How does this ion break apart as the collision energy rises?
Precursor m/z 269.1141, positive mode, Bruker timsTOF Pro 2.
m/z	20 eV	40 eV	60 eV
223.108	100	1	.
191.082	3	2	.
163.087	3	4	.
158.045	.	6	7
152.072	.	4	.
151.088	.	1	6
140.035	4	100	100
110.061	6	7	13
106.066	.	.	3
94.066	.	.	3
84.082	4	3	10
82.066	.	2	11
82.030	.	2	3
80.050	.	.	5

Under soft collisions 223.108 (C11H15N2O3+) leads; under hard collisions 140.035 (C6H6NO3+) leads.
1. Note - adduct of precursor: [M+H]+
2. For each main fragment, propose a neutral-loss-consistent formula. 223.108 C11H15N2O3+; 140.035 C6H6NO3+; 110.061 C6H8NO+; 84.082 C5H10N+; 82.066 C5H8N+
3. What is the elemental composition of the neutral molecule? C12H16N2O5
4. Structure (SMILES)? COCc1cc(C(=O)N2CCCCC2C(=O)O)no1
